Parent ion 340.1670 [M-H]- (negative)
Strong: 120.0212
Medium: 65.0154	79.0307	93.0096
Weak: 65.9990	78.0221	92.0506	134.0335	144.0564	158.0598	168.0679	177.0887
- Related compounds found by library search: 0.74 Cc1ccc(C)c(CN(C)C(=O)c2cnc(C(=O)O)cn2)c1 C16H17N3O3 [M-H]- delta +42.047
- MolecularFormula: C19H23N3O3
- Neutral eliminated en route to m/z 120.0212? C14H20O2
- Index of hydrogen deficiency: 10
- SMILES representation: C(=O)(c1cnc(C(=O)O)cn1)N(Cc1c(C)cccc1C)CC(C)C
- Exam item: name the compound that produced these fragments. 5-{[(2,6-dimethylphenyl)methyl](2-methylpropyl)carbamoyl}pyrazine-2-carboxylic acid
- MS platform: Bruker timsTOF Pro 2
- Collision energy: 60 eV
- Collision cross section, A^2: 193.9
